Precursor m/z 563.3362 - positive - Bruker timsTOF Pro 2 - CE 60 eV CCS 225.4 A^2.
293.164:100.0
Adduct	[2M+Na]+
Neutral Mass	270.1732
Formula	C17H22N2O
Fragments	293.164 C17H22N2NaO+
